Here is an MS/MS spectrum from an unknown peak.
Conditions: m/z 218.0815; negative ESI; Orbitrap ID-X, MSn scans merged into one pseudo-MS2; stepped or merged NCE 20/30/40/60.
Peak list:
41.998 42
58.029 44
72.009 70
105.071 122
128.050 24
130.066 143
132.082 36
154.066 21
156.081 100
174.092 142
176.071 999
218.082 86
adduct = [M-H]-
fragments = 176.071 C10H10NO2-; 174.092 C11H12NO-; 130.066 C9H8N-
formula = C12H13NO3
smiles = CC(=O)N1Cc2ccccc2CC1C(=O)O
